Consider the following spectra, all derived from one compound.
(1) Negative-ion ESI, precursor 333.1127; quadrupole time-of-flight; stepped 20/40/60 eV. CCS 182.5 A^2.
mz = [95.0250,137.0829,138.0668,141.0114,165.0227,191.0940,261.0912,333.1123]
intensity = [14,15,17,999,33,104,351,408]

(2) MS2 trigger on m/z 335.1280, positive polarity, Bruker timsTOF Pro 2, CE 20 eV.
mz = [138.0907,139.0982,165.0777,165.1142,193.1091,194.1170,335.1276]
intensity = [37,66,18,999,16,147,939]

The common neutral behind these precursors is 334.1200 from 333.1127 as [M-H]-; 334.1207 from 335.1280 as [M+H]+.
FORMULA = C16H19ClN4O2
FRAGMENTS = from the [M-H]- precursor, 261.0912 C13H14ClN4-, 191.0940 C9H11N4O-, 141.0114 C7H6ClO-
SMILES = Cc1ccc(Cl)c(OC(C)C(=O)Nc2nnc3n2CCCC3)c1
